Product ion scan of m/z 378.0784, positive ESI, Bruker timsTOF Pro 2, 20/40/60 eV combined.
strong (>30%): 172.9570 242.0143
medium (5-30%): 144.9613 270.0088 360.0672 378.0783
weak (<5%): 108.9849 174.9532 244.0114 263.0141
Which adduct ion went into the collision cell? [M+H]+. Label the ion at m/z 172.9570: C7H3Cl2O+. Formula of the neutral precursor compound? C18H17Cl2N3O2. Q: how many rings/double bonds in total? 11. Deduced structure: O=C(NCc1ccccn1)C1CCCN1C(=O)c1ccc(Cl)c(Cl)c1.
